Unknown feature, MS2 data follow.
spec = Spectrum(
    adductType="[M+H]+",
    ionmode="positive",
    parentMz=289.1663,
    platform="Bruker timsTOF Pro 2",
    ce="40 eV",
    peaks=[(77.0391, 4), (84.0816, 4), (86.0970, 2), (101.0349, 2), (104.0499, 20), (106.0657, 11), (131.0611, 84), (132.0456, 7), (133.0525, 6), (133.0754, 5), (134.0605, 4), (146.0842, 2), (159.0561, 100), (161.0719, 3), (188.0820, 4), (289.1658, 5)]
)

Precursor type [M+H]+; M(neutral) = 289.1663 - 1.0073 = 288.1590 Da.
Even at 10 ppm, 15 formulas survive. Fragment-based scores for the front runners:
C7H22ClFN8O +0.4 ppm, 41%
C15H20N4O2 +1.4 ppm, 98%
C10H21ClN8 +4.3 ppm, 55%
C8H17FN10O +6.7 ppm, 62%
C13H19F3N4 +9.9 ppm, 18%
best_formula=C15H20N4O2 ppm_error=+1.4 rdbe=8
Interpretation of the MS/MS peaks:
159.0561 C9H7N2O+, loss of C6H14N2O
133.0754 C8H9N2+, loss of C7H12N2O2
131.0611 C8H7N2+, loss of C7H14N2O2
106.0657 C7H8N+, loss of C8H13N3O2
104.0499 C7H6N+, loss of C8H15N3O2
Possible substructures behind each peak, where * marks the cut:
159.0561 *C(=O)c1ccc2cncn2c1C
133.0754 *c1ccc2cncn2c1C
131.0611 *c1ccc2cncn2c1C
The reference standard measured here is 2-(1-{5-methylimidazo[1,5-a]pyridin-6-yl}-N-(2-methylpropyl)formamido)acetamide, C15H20N4O2, Cc1c(C(=O)N(CC(N)=O)CC(C)C)ccc2cncn12.
